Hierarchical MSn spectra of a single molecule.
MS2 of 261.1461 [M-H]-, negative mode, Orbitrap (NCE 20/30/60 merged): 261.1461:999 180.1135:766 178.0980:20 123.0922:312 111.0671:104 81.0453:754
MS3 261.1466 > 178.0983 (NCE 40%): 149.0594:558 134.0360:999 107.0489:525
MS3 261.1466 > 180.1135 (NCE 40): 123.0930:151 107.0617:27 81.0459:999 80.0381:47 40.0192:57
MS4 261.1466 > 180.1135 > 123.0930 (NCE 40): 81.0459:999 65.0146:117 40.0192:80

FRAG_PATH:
C12H17N6O- -(C3H5N3)-> C9H12N3O-
C12H17N6O- -(C3H3N3)-> C9H14N3O- -(C2H3NO)-> C7H11N2-
Elemental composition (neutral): C12H18N6O. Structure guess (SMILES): Cc1c(C(=O)N(C)Cc2ncn[nH]2)cnn1C(C)C.
